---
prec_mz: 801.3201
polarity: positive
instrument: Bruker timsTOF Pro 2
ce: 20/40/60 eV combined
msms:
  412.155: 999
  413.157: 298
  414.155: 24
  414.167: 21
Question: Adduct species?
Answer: [2M+Na]+
Question: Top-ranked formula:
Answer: C22H20FN5O
Question: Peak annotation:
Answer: 412.155 C22H20FN5NaO+
